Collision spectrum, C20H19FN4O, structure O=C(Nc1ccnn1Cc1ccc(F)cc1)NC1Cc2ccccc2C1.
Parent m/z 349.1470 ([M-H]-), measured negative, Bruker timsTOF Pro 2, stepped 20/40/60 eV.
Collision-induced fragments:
mz,intensity,formula
81.0339,25,
94.0414,3,C4H4N3-
95.0306,3,C6H4F-
149.0520,6,
188.0628,3,C10H7FN3-
190.0787,100,C10H9FN3-
233.0847,5,C11H10FN4O-
349.1484,17,C20H18FN4O-
Ion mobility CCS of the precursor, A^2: 188.7
